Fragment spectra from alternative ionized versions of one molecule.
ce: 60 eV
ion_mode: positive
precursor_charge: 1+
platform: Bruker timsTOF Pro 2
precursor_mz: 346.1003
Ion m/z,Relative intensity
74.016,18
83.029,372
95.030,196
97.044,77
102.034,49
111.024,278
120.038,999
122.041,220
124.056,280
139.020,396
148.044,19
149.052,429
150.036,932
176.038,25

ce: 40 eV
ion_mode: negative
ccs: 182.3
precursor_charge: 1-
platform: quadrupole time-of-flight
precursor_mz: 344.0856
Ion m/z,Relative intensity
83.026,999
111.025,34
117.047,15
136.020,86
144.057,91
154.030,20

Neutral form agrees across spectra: 345.0930 from 346.1003 as [M+H]+; 345.0929 from 344.0856 as [M-H]-.
1. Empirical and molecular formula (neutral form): C17H13F2N3O3
2. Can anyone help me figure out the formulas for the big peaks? from the [M-H]- precursor, 136.020 C7H3FNO-; 111.025 C6H4FO-
3. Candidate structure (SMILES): Cc1nc(C(NC(=O)c2cc(F)ccc2O)c2ccccc2F)no1
